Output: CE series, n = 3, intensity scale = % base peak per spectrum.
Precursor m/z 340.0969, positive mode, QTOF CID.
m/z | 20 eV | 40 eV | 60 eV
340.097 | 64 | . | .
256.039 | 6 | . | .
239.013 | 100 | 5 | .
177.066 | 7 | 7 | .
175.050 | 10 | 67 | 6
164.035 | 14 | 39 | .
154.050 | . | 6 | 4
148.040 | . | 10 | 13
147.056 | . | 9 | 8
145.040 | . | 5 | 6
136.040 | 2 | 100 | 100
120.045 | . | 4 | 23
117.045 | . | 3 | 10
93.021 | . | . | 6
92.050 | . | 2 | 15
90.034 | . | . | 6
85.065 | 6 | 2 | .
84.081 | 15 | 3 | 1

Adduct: [M+H]+
Fragments: 239.013 C9H7N2O4S+, 175.050 C9H7N2O2+, 84.081 C5H10N+
Formula: C14H17N3O5S
Smiles: COC(=O)c1ccc2c(S(=O)(=O)NC3CCCOC3)ncn2c1
